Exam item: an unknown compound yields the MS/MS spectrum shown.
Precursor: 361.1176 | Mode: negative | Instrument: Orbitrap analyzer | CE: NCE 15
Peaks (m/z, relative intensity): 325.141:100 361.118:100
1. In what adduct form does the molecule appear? [M+Cl]-
2. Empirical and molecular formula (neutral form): C16H18N6O2
3. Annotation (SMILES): n1cccc(CNC(=O)Nc2cnc3c(c2)c(C)nn3C)c1OC
